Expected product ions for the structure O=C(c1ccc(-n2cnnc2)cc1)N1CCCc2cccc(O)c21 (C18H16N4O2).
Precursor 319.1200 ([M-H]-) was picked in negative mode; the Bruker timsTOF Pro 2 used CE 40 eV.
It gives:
mz,intensity
249.1023,2
174.0559,22
146.0614,3
144.0568,100
117.0463,5
68.0263,22
